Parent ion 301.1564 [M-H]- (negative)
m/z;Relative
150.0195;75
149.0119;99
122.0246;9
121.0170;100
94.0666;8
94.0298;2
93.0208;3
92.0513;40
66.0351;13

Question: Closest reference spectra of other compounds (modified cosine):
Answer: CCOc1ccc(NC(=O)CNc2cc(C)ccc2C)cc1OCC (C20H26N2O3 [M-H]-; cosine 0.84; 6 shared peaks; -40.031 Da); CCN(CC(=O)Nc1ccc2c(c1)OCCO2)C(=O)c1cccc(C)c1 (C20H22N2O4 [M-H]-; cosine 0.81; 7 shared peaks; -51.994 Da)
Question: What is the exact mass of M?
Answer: 302.1630
Question: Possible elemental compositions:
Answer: C10H22N8OS (-0.2 ppm), C17H22N2O3 (+2.1 ppm), C11H23N6O2P (+5.5 ppm), C15H19FN6 (-6.1 ppm); 21 CHNOPSFCl formulas within 10 ppm
Question: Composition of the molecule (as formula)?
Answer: C17H22N2O3
Question: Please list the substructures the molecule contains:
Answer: amide; nitrile; benzene ring
Question: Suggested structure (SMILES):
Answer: CCOc1ccc(NC(=O)C2(C#N)CCCC2)cc1OCC
Question: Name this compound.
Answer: 1-cyano-N-(3,4-diethoxyphenyl)cyclopentane-1-carboxamide
Question: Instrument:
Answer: Bruker timsTOF Pro 2
Question: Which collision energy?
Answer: 60 eV
Question: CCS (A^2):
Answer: 182.0
